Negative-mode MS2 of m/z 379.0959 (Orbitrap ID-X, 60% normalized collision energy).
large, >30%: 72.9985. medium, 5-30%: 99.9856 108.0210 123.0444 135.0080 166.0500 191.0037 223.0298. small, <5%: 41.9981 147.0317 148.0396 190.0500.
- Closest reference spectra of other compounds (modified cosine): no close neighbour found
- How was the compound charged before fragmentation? [M-H]-
- Composition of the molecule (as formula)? C17H20N2O6S
- Molecular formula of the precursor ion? C17H19N2O6S-
- What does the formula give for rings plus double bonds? 9
- Based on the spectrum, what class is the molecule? Amino acids, peptides, and analogues
- Anyone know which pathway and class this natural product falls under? Amino acids and Peptides / β-lactams / Penicillins
- Groups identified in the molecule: carboxylic acid; amide; lactam; methoxy; thioether; benzene ring
- What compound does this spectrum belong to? methicillin
- In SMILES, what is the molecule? COc1cccc(OC)c1C(=O)NC1C(=O)N2C1SC(C)(C)C2C(=O)O
- Producer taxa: Tanacetum argenteum
